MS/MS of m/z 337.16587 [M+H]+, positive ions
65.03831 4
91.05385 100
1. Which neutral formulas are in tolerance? C19H20N4O2 (-0.1 ppm), C10H22FN8O2P (-0.4 ppm), C15H25FO7 (+0.5 ppm); 22 CHNOPSFCl formulas within 5 ppm
2. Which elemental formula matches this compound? C19H20N4O2
3. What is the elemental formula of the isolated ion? C19H21N4O2+
4. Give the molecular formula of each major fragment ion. 91.05385 C7H7+
5. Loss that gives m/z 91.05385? C12H14N4O2
6. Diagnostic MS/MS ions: 91.05385 = benzyl/tropylium
7. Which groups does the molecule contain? amide, benzene ring, pyrazole
8. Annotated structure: O=C(Nc1ccn(Cc2ccccc2)n1)c1noc2c1CCCCC2
9. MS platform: Orbitrap ID-X
10. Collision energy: NCE 60
